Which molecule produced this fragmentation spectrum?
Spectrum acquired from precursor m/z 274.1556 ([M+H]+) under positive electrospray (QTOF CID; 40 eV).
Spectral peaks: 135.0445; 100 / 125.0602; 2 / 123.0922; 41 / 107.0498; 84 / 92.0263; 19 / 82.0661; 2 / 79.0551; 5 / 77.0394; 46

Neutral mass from [M+H]+: 274.1556 - 1.0073 = 273.1483 Da.
Mass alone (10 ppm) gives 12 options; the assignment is C15H19N3O2, error +2.2 ppm, RDBE 8.
Diagnostic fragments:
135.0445 C8H7O2+, loss of C7H13N3; methylenedioxybenzyl or methoxybenzoyl
123.0922 C7H11N2+, loss of C8H9NO2
107.0498 C7H7O+, loss of C8H13N3O
79.0551 C6H7+, loss of C9H13N3O2
77.0394 C6H5+, loss of C9H15N3O2; phenyl
Conclusion: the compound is COc1cccc(C(=O)NCCc2cc(C)n(C)n2)c1, formula C15H19N3O2.
